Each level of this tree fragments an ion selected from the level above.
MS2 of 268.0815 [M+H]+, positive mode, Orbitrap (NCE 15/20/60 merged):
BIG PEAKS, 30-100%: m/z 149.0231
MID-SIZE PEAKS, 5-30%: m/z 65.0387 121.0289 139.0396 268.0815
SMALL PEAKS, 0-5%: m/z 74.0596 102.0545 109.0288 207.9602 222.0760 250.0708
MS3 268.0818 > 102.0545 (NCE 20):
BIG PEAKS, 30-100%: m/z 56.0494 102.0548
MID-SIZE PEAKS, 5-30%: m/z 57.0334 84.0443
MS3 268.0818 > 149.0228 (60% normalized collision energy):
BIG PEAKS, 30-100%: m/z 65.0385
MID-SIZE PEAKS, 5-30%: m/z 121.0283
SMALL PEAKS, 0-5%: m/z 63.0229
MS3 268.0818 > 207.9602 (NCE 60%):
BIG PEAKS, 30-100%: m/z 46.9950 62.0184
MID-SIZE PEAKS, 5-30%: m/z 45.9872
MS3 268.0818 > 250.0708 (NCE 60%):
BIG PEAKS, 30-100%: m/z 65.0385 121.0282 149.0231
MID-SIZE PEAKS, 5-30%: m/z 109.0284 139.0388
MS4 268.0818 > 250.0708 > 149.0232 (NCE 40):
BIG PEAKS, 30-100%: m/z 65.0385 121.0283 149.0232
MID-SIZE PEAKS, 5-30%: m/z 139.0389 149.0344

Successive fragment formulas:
C12H14NO6+ -(C8H6O4)-> C4H8NO2+
C12H14NO6+ -(C4H9NO3)-> C8H5O3+
C12H14NO6+ -(H2O)-> C12H12NO5+ -(C4H7NO2)-> C8H5O3+
Elemental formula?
C12H13NO6
SMILES:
CC(O)(CNC(=O)c1ccc2c(c1)OCO2)C(=O)O
